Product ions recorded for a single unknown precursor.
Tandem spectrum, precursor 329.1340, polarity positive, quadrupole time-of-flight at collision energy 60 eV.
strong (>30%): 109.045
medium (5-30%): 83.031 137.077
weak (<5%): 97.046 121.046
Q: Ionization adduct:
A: [M+H]+
Q: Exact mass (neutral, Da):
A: 328.1257
Q: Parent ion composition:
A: C15H22FN2O3S+
Q: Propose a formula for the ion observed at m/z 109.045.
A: C7H6F+
Q: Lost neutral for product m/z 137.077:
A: C6H12N2O3S
Q: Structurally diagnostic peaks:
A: 109.045 = fluorobenzyl
Q: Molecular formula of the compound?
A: C15H21FN2O3S
Q: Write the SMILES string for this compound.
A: CC(C)(C(=O)N1CCC(NS(C)(=O)=O)C1)c1cccc(F)c1
Q: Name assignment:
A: N-{1-[2-(3-fluorophenyl)-2-methylpropanoyl]pyrrolidin-3-yl}methanesulfonamide
